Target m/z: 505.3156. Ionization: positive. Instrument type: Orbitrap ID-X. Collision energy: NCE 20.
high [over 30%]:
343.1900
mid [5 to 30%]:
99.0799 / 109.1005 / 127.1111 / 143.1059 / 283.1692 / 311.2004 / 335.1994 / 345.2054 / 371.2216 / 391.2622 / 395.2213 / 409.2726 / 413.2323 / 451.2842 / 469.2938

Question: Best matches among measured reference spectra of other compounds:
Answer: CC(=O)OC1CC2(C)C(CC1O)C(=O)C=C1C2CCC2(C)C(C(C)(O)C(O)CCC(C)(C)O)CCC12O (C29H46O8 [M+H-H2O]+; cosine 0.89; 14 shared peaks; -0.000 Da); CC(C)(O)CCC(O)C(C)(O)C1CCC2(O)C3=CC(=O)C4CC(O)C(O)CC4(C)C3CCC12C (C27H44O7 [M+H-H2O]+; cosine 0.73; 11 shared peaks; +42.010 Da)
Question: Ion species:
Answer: [M+H-H2O]+
Question: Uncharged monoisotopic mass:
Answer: 522.3193
Question: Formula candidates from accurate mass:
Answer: C23H39FN10O3 (-0.3 ppm), C29H46O8 (-0.7 ppm), C18H42F4N10OS (-2.1 ppm), C20H40F2N10O4 (-2.5 ppm); 69 CHNOPSFCl formulas within 5 ppm
Question: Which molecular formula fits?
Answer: C29H46O8
Question: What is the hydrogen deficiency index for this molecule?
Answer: 7
Question: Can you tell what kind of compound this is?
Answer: Lipids and lipid-like molecules > Steroids and steroid derivatives
Question: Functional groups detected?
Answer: ester, ketone, alcohol, steroid-type tetracycle
Question: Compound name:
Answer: 3-O-Acetyl-20-hydroxyecdysone
Question: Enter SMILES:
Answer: CC(=O)OC1CC2C(=O)C=C3C(CCC4(C)C(C(C)(O)C(O)CCC(C)(C)O)CCC34O)C2(C)CC1O
Question: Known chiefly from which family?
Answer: Asteraceae
